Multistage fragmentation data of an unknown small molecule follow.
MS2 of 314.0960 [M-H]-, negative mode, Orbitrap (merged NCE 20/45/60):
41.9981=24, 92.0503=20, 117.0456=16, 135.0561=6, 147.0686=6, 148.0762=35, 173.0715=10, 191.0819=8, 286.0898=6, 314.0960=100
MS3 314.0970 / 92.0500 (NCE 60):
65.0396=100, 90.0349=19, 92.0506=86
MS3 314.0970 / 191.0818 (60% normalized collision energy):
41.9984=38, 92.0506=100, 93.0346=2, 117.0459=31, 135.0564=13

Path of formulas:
C16H16N3O2S-, minus C10H10N2O2S gives C6H6N-
C16H16N3O2S-, minus C6H5NS gives C10H11N2O2-
Question: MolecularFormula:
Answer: C16H17N3O2S
Question: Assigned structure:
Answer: CCC(=O)Nc1ccc(C(=O)NN=Cc2sccc2C)cc1
